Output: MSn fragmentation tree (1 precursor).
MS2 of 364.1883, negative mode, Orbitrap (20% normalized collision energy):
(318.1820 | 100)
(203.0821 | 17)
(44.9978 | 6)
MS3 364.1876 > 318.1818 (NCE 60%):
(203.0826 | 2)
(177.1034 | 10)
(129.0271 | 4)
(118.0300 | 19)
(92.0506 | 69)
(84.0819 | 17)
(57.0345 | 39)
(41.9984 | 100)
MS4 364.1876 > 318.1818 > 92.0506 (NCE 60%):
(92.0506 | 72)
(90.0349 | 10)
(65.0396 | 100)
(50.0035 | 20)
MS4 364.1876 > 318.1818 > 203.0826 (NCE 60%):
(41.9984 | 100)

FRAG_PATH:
C18H26N3O5- -(CH2O2)-> C17H24N3O3- -(C11H18N2O3)-> C6H6N-
C18H26N3O5- -(CH2O2)-> C17H24N3O3- -(C6H13NO)-> C11H11N2O2-
Adduct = [M+HCOO]-
Formula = C17H25N3O3
Smiles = CCCNC(=O)c1cccc(NC(=O)N2CCOCC(C)C2)c1
